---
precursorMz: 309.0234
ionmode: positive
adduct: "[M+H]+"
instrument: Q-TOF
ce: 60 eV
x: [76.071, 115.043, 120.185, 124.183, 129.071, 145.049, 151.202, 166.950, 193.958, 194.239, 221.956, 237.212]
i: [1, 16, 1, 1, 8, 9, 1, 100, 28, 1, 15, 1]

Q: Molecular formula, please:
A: C13H13BrN2O2
Q: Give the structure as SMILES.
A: CC1(O)CN(C(=O)c2cc3c(Br)cccc3[nH]2)C1
